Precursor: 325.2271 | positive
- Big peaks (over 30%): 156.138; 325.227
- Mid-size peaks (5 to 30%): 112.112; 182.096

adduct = [M+H]+
neutral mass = 324.2202
candidate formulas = C21H28N2O (-1.0 ppm), C13H30ClFN6 (-1.9 ppm), C16H28F4N2 (+3.0 ppm), C14H25FN8 (+3.7 ppm), C18H29FN2O2 (-4.6 ppm); 7 CHNOPSFCl formulas within 5 ppm
formula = C21H28N2O
precursor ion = C21H29N2O+
smiles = OC(CN1CCCCCC1)CN(c1ccccc1)c1ccccc1
instrument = Orbitrap ID-X
collision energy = NCE 20
